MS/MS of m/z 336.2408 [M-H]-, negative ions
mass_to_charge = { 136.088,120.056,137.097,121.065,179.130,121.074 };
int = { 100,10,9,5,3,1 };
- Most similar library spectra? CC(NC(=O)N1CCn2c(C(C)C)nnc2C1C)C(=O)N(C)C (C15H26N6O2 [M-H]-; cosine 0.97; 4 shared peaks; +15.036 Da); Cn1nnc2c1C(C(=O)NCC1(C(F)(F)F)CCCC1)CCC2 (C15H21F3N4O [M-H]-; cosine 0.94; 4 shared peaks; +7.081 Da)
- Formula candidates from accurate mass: C17H31N5O2 (+0.9 ppm), C15H36N3O3P (-4.0 ppm), C16H36ClN3O2 (-4.5 ppm), C16H35NO6 (+4.9 ppm); 10 CHNOPSFCl formulas within 10 ppm
- what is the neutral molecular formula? C17H31N5O2
- What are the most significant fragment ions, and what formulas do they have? 179.130 C9H15N4-; 136.088 C7H10N3-; 120.056 C6H6N3-
- Structural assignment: CC1c2nnc(C(C)C)n2CCN1C(=O)NCC(CC)(CC)OC
- Instrument: Bruker timsTOF Pro 2
- CE: 60 eV
- Collision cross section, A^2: 185.7
